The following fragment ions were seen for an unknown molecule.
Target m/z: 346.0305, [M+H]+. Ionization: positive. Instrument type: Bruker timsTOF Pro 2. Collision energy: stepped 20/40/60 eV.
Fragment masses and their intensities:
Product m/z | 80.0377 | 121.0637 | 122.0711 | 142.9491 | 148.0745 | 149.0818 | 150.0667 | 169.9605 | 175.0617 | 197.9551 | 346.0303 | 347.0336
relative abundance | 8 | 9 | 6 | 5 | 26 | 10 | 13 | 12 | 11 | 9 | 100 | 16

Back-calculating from [M+H]+, 346.0305 - 1.0073 yields a neutral mass of 345.0232 Da.
Elemental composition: C14H12BrN5O, +2.0 ppm, RDBE 11.
So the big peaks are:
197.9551 C7H5BrNO+, loss of C7H8N4
175.0617 C8H7N4O+, loss of C6H6BrN
169.9605 C6H5BrN+, loss of C8H8N4O
Hence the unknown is n12cc(NC(=O)c3cncc(Br)c3C)ccc1nc(C)n2, corresponding to C14H12BrN5O.
